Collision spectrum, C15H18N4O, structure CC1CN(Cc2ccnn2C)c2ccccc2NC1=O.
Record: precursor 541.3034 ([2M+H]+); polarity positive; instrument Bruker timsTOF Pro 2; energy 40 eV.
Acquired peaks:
|| mass/charge || height || label ||
|| 271.156 || 999 || C15H19N4O+ ||
|| 95.061 || 772 || C5H7N2+ ||
|| 175.087 || 47 || C10H11N2O+ ||
|| 189.104 || 44 || C11H13N2O+ ||
|| 97.077 || 43 || C5H9N2+ ||
|| 119.061 || 21 || C7H7N2+ ||
|| 177.099 || 20 ||  ||
